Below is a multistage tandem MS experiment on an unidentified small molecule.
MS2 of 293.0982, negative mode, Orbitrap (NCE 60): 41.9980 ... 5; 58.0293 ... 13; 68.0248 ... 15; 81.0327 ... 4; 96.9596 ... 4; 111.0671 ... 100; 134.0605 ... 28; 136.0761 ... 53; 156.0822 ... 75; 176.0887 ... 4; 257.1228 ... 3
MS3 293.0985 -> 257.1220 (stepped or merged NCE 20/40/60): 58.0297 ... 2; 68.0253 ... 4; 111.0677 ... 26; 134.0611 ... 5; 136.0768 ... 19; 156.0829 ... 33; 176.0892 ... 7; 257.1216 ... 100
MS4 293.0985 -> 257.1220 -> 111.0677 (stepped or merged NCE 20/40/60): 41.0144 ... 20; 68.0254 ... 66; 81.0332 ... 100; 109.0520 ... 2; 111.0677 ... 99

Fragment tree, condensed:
C11H16ClF2N4O- -(ClH)-> C11H15F2N4O- -(C7H8F2O)-> C4H7N4-
How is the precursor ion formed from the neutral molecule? [M+Cl]-. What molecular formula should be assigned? C11H16F2N4O. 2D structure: CN(Cc1ncn[nH]1)C(=O)C1CCC(F)(F)CC1. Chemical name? 4,4-difluoro-N-methyl-N-[(4H-1,2,4-triazol-3-yl)methyl]cyclohexane-1-carboxamide.
